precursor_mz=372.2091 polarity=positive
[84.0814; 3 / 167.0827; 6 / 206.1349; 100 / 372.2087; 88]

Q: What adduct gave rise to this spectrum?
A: [M+H]+
Q: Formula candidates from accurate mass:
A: C16H29F4N3S (0.0 ppm), C12H29N5O8 (+0.6 ppm), C19H31FNO3P (-2.0 ppm), C21H26FN3O2 (+2.5 ppm), C17H32ClF2NO3 (-5.5 ppm); 49 CHNOPSFCl formulas within 10 ppm
Q: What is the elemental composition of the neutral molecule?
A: C21H26FN3O2
Q: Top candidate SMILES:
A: CC(=O)NCc1cc(OC2CCN(CCCc3cccc(F)c3)C2)ccn1
Q: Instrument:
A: Bruker timsTOF Pro 2
Q: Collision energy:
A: 20 eV
Q: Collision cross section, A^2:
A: 183.6
